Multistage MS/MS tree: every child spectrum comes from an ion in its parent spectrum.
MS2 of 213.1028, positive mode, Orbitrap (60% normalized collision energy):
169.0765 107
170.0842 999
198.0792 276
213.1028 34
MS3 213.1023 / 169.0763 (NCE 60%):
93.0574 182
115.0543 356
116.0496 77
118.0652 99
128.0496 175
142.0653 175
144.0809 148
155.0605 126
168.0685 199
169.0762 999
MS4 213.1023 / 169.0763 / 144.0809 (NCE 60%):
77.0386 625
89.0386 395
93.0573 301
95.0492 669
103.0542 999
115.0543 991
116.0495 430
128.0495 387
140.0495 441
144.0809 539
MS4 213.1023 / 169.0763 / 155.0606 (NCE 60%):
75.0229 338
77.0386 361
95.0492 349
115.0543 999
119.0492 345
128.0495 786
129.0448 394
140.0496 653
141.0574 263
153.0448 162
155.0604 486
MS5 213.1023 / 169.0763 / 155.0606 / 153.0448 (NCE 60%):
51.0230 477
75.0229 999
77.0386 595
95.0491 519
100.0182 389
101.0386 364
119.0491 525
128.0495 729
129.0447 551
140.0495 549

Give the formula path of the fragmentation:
C13H13N2O+, minus C2H4O gives C11H9N2+, minus CH2 gives C10H7N2+, minus H2 gives C10H5N2+
ADDUCT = [M+H]+
FORMULA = C13H12N2O
CLASS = Alkaloids and derivatives / Harmala alkaloids
NP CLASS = Alkaloids > Tryptophan alkaloids
NAME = Harmine
SMILES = COc1ccc2c(c1)[nH]c1c(C)nccc12
MAIN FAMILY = Nitrariaceae
